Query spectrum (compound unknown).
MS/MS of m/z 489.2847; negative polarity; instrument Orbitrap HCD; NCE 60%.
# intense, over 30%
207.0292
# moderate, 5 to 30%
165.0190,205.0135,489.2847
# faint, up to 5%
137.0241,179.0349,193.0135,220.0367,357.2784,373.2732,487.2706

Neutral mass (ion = [M-H]-): 489.2847 + 1.0073 = 490.2920 Da.
Against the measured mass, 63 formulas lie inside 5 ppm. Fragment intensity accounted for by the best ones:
C26H44F2O4S -1.8 ppm, 100%
C28H42O7 -2.2 ppm, 100%
C24H38F4N4O2 -2.3 ppm, 90%
C24H44ClFN4OS +2.3 ppm, 89%
C23H39N8O2P -2.8 ppm, 91%
Tied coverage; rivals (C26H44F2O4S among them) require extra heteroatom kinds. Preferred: C28H42O7, -2.2 ppm, RDBE 8.
Going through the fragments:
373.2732 C24H37O3-, loss of C4H4O4
207.0292 C10H7O5-, loss of C18H34O2
205.0135 C10H5O5-, loss of C18H36O2
193.0135 C9H5O5-, loss of C19H36O2
165.0190 C8H5O4-, loss of C20H36O3
Rough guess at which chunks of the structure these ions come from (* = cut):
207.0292 *CC(*)c1c(O)c(C=O)c(O)c(C=O)c1O
205.0135 *CC(*)c1c(O)c(C=O)c(O)c(C=O)c1O
193.0135 *C(*)c1c(O)c(C=O)c(O)c(C=O)c1O
Compound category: Prenol lipids / Sesquiterpenoids
The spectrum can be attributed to Macrocarpal J, C28H42O7, CC(C)CC(c1c(O)c(C=O)c(O)c(C=O)c1O)C1CCC(C)(O)C2CC(C(C)(C)O)CCC12C.
